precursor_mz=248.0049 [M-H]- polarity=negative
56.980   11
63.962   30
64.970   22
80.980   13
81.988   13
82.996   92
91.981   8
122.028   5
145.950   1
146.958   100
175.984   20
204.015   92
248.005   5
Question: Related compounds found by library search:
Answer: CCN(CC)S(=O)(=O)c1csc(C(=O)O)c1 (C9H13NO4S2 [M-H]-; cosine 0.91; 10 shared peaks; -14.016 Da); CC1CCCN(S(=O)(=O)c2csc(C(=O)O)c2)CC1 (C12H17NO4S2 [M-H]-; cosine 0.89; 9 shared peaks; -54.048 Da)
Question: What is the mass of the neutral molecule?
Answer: 249.0129
Question: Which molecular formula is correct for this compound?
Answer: C8H11NO4S2
Question: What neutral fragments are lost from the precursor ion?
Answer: CO2 (carbon dioxide) to 204.015
Question: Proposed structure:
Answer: CCN(C)S(=O)(=O)c1csc(C(=O)O)c1
Question: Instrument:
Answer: Orbitrap ID-X, MSn scans merged into one pseudo-MS2
Question: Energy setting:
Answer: stepped or merged NCE 15/20/40/60
